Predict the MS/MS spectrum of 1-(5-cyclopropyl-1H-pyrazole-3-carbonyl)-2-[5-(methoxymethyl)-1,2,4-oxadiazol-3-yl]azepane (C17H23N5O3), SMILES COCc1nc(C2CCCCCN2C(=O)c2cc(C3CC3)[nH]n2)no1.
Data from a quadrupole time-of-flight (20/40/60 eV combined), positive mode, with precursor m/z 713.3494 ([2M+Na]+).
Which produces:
# large (> 30 %)
368.169
# medium (5–30 %)
232.145,98.097,135.056
# small (≤ 5 %)
713.352
CCS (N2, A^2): 259.3
